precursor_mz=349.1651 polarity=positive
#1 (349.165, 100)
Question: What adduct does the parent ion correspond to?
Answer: [M+H]+
Question: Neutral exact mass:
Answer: 348.1586
Question: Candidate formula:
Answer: C20H20N4O2
Question: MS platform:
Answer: Orbitrap ID-X
Question: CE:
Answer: 20% (normalized)
